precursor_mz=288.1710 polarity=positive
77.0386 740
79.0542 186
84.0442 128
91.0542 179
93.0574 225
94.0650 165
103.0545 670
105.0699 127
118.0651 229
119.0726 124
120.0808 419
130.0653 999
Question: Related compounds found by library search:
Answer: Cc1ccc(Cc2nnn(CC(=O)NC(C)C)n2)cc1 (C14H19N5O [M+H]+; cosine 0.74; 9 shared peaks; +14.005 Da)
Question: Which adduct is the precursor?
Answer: [M+H]+
Question: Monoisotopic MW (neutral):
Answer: 287.1634
Question: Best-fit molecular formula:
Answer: C16H21N3O2
Question: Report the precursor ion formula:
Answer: C16H22N3O2+
Question: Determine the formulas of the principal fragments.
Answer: 130.0653 C9H8N+, 103.0545 C8H7+, 77.0386 C6H5+
Question: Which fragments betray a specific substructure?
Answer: 91.0542 = benzyl/tropylium; 77.0386 = phenyl
Question: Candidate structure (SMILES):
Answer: CCc1ccccc1NC(=O)C(=O)N(CC)CC(C)C#N
Question: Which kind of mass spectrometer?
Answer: Bruker timsTOF Pro 2
Question: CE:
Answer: 60 eV
Question: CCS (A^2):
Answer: 165.7
